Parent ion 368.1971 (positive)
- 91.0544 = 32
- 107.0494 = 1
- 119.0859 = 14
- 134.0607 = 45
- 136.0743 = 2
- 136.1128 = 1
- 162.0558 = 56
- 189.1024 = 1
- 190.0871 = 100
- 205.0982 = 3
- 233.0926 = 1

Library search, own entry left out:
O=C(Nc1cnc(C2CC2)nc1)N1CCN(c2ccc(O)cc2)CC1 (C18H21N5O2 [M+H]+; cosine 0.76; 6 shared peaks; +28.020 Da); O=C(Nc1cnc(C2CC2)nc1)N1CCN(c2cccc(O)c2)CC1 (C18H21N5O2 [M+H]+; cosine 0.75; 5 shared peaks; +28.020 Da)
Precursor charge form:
[M+H]+
Which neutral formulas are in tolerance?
C21H25N3O3 (+0.6 ppm), C15H26N7O2P (+3.4 ppm), C18H32ClF2NS (-3.8 ppm), C9H22F5N9O (+8.4 ppm); 47 CHNOPSFCl formulas within 10 ppm
From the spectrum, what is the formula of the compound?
C21H25N3O3
Assigned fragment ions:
190.0871 C11H12NO2+, 162.0558 C9H8NO2+, 134.0607 C8H8NO+, 119.0859 C9H11+, 91.0544 C7H7+
Which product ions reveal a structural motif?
91.0544 = benzyl/tropylium
Deduced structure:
CC(CNC(=O)NCCCN1C(=O)COc2ccccc21)c1ccccc1
Instrument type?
Bruker timsTOF Pro 2
CE:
40 eV
CCS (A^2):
188.2
